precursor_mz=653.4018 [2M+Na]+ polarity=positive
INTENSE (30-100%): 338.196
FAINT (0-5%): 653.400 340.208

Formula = C17H25N5O
Fragments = 338.196 C17H25N5NaO+
Rdbe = 8
Instrument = Bruker timsTOF Pro 2
Collision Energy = 20 eV
Ccs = 263.8
